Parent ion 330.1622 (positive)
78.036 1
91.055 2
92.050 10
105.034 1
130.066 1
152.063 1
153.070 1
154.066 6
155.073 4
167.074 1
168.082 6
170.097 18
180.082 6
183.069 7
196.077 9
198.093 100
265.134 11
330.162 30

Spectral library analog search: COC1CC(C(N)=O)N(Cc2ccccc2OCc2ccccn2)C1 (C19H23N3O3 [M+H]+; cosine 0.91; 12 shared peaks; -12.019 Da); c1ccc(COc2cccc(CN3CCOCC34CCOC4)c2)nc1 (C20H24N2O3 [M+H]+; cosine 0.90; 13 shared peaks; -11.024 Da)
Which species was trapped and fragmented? [M+H]+
Candidate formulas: C18H20FN3O2 (+2.9 ppm), C10H25ClFN7S (-4.7 ppm), C13H18F3N7 (-8.1 ppm); 41 CHNOPSFCl formulas within 10 ppm
Formula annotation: C18H20FN3O2
Substructures: amide; tertiary amine; benzene ring; pyridine; pyrrolidine
Identity: (2S,4R)-4-fluoro-1-({3-[(pyridin-2-yl)methoxy]phenyl}methyl)pyrrolidine-2-carboxamide
Top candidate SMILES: c1cccnc1COc1cccc(CN2CC(F)CC2C(N)=O)c1
Instrument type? Bruker timsTOF Pro 2
Energy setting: stepped 20/40/60 eV
Collision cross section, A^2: 169.7
